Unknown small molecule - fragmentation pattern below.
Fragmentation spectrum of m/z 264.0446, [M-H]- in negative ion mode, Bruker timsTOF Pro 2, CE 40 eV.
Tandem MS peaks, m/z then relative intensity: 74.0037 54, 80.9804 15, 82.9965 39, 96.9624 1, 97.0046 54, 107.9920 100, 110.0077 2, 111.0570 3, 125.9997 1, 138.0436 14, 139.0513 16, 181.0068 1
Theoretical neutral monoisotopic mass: 265.0521. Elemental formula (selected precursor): C11H10N3O3S-. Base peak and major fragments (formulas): 97.0046 C3HN2O2-; 82.9965 C4H3S-; 80.9804 C4HS-. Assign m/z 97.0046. C3HN2O2-. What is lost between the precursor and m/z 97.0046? C8H9NOS. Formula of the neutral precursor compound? C11H11N3O3S. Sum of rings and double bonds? 8. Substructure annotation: amide; thiophene. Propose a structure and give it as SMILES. C=CCNC(=O)Cn1nc(-c2cccs2)oc1=O.
